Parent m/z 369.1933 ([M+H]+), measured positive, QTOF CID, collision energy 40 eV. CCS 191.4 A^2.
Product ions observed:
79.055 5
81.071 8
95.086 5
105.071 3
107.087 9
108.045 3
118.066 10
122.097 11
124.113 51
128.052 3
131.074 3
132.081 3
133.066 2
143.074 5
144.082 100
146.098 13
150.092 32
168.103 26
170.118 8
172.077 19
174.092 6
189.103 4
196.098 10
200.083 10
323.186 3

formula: C20H24N4O3
rdbe: 11
name: 1-[2-(5-methyl-1-phenyl-1H-1,2,3-triazol-4-yl)acetyl]-octahydro-1H-indole-2-carboxylic acid
smiles: Cc1c(CC(=O)N2C(C(=O)O)CC3CCCCC32)nnn1-c1ccccc1
